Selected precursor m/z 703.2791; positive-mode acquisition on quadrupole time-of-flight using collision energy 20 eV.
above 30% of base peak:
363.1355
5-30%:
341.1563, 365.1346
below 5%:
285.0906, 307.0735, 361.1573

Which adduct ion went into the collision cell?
[2M+Na]+
Chemical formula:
C16H24N2O4S
Name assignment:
tert-butyl 1-[4-(methoxymethyl)-1,3-thiazole-5-carbonyl]piperidine-2-carboxylate
Elucidated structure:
COCc1ncsc1C(=O)N1CCCCC1C(=O)OC(C)(C)C
